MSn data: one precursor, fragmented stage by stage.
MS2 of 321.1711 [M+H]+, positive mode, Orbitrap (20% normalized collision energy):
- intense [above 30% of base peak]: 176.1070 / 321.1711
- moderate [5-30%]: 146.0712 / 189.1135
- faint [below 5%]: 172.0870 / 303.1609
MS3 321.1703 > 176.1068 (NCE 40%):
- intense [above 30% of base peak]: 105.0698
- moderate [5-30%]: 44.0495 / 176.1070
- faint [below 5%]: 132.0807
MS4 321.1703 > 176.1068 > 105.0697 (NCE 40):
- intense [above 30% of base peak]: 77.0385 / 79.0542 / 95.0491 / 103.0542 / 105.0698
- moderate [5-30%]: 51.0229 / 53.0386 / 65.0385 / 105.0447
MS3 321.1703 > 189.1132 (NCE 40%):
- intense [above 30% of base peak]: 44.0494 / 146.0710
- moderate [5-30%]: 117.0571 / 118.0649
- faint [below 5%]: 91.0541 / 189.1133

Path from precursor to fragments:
C19H21N4O+ -(C8H7N3)-> C11H14NO+ -(C3H5NO)-> C8H9+
C19H21N4O+ -(C9H8O)-> C10H13N4+
Question: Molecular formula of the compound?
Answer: C19H20N4O
Question: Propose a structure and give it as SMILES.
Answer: Cc1cccc(CC(=O)NCCn2ccc(-c3ccccn3)n2)c1
